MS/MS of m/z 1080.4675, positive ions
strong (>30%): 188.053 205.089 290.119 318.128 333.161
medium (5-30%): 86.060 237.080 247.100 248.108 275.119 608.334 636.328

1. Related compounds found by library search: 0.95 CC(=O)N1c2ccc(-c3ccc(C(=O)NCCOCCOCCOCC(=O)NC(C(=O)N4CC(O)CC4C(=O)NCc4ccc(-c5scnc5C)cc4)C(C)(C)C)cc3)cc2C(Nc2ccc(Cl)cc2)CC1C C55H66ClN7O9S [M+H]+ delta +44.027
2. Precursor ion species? [M+H]+
3. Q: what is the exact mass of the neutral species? 1079.4593
4. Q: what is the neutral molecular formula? C57H70ClN7O10S
5. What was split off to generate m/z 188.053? C46H61ClN6O10
6. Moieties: amide; alcohol; aniline nitrogen; benzene ring; pyrrolidine; thiazole; aryl chloride
7. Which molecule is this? MZP-55
8. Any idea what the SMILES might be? c1cc(-c2scnc2C)ccc1CNC(=O)C1CC(O)CN1C(=O)C(NC(=O)COCCOCCOCCOCCNC(=O)c1ccc(-c2ccc3c(c2)C(Nc2ccc(Cl)cc2)CC(C)N3C(C)=O)cc1)C(C)(C)C
9. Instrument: Orbitrap ID-X
10. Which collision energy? merged NCE 15/20/60
